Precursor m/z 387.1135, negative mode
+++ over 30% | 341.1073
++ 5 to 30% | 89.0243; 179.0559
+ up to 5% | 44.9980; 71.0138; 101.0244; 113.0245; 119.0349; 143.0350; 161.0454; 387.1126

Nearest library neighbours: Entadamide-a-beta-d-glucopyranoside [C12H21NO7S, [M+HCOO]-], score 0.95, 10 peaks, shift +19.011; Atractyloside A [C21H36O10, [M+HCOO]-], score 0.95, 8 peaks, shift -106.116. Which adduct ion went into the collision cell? [M+HCOO]-. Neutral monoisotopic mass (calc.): 342.1162. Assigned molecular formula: C12H22O11. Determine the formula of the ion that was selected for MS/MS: C13H23O13-. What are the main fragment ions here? 341.1073 C12H21O11-, 179.0559 C6H11O6-, 89.0243 C3H5O3-. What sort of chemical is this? Carbohydrates and carbohydrate conjugates. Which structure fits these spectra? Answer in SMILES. OCC1OC(OC2OC(CO)C(O)C(O)C2O)C(O)C(O)C1O. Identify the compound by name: trehalose. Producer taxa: Caenorhabditis elegans, Streptomyces coelicolor, Streptomyces albidoflavus, Phellinus igniarius, among others. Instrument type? Orbitrap ID-X. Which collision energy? 20% (normalized).
